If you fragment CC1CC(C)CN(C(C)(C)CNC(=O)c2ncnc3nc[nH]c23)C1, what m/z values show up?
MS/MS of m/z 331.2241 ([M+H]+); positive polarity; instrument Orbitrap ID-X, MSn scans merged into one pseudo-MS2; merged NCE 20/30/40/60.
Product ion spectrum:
[218.1038,100],[114.1277,78],[200.0931,57],[119.0352,46],[331.2241,36],[55.0542,29],[173.0823,16],[137.0459,13],[154.1588,12],[65.0133,8]
[92.0243,8],[106.0399,8],[72.0807,7],[146.0462,7],[121.0509,5],[158.0586,4],[160.0618,4],[69.0698,4],[124.0505,3],[67.0290,3]
